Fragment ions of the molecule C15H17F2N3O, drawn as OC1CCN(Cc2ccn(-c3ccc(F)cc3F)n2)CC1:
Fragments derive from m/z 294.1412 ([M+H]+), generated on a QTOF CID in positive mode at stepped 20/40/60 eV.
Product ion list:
113.0205 [5%][C6H3F2+] 120.0252 [2%] 126.0316 [4%] 140.0316 [12%] 146.0412 [5%] 152.0317 [3%] 153.0394 [20%] 164.0347 [4%] 166.0472 [14%] 173.0520 [4%] 193.0584 [100%][C10H7F2N2+] 276.1314 [4%][C15H16F2N3+] 294.1417 [75%][C15H18F2N3O+]
CCS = 167.2
